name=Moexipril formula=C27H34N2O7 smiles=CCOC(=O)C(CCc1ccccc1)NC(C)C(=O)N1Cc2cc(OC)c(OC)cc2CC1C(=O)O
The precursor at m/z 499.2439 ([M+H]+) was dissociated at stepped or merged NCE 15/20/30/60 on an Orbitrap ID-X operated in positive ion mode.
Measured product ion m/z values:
  44.0493 <6> [C2H6N+]
  45.0333 <4> [C2H5O+]
  56.0492 <13> [C3H6N+]
  91.0539 <26> [C7H7+]
  102.0546 <11> [C4H8NO2+]
  117.0696 <47> [C9H9+]
  130.0860 <14> [C6H12NO2+]
  134.0961 <8> [C9H12N+]
  160.1119 <7> [C11H14N+]
  234.1487 <100> [C14H20NO2+]
  238.1073 <3> [C12H16NO4+]
  499.2434 <16> [C27H35N2O7+]
